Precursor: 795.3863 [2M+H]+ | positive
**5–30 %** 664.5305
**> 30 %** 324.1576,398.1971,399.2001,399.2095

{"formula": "C21H24FN5O2", "precursor_ion": "C42H49F2N10O4+", "instrument": "Bruker timsTOF Pro 2", "collision_energy": "20 eV", "ccs": "280.1"}
